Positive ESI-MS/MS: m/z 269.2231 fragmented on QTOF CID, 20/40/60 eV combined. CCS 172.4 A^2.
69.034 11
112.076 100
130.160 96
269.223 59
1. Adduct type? [M+H]+
2. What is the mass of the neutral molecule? 268.2151
3. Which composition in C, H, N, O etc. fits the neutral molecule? C15H28N2O2
4. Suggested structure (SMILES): CCCCN(CCCC)C(=O)C1CC(C)CC(=O)N1
